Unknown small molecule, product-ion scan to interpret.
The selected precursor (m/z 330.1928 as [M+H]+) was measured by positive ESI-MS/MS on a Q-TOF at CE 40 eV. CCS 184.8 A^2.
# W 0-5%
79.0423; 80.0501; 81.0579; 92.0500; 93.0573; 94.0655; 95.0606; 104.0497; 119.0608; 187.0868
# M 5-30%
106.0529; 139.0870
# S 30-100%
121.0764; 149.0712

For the [M+H]+ case the neutral comes to 330.1928 - 1.0073 = 329.1855 Da.
Taking C17H23N5O2 from the 27 candidates at 10 ppm (+1.1 ppm error, RDBE 9).
Main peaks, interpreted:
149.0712 C8H9N2O+, loss of C9H15N3O
139.0870 C7H11N2O+, loss of C10H13N3O
121.0764 C7H9N2+, loss of C10H15N3O2
106.0529 C6H6N2+, loss of C11H18N3O2
94.0655 C6H8N+, loss of C11H16N4O2
Pieces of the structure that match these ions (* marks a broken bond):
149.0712 *C(=O)c1ccc(N(C)C)cn1
139.0870 *C(CO)C(*)c1cnn(C)c1
121.0764 *c1ccc(N(C)C)cn1
Assigned: [(3S,4R)-1-[5-(dimethylamino)pyridine-2-carbonyl]-4-(1-methyl-1H-pyrazol-4-yl)pyrrolidin-3-yl]methanol / C17H23N5O2 / CN(C)c1ccc(C(=O)N2CC(CO)C(c3cnn(C)c3)C2)nc1
